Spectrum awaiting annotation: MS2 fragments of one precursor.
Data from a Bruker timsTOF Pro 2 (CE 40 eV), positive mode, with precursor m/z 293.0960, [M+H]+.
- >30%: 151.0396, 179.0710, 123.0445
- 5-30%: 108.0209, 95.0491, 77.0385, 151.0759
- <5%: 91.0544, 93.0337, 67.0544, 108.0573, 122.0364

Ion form [M+H]+; neutral M computed as 293.0960 - 1.0073 = 292.0887.
Elemental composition C14H16N2O3S (+1.9 ppm, RDBE 8), picked from 46 formulas within 10 ppm.
Assign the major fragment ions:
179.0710 C10H11O3+, loss of C4H6N2S
151.0759 C9H11O2+, loss of C5H6N2OS
151.0396 C8H7O3+, loss of C6H10N2S
123.0445 C7H7O2+, loss of C7H10N2OS
95.0491 C6H7O+, loss of C8H10N2O2S
91.0544 C7H7+, loss of C7H10N2O3S
77.0385 C6H5+, loss of C8H12N2O3S; phenyl
Bond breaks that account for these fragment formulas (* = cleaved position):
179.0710 *C(=O)c1ccc(OC)c(OCC)c1
151.0759 *c1ccc(OC)c(OCC)c1
151.0396 *Oc1cc(C(*)=O)ccc1OC
123.0445 *Oc1cc(*)ccc1OC
Candidate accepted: CCOc1cc(C(=O)Nc2nc(C)cs2)ccc1OC, C14H16N2O3S.
